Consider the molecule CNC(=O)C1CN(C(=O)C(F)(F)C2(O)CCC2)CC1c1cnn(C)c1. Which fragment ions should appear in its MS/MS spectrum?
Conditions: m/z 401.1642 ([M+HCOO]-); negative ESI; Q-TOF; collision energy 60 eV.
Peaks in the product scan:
#MZ INTENSITY
79.0432 38
80.0520 3
93.0156 3
94.0115 69
94.0664 100
105.0455 7
110.0608 2
121.0764 15
147.0568 2
151.0871 7
178.0972 17
